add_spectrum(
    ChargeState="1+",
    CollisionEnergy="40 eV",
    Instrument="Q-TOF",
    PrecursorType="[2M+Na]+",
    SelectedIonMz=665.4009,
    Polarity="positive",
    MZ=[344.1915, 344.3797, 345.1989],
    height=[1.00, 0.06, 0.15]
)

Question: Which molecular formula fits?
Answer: C17H27N3O3
Question: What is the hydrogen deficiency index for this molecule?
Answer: 6
Question: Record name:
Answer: N-(3-ethoxy-2,2-diethylcyclobutyl)-5,6-dimethyl-3-oxo-2,3-dihydropyridazine-4-carboxamide
Question: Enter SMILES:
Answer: CCOC1CC(NC(=O)c2c(C)c(C)n[nH]c2=O)C1(CC)CC
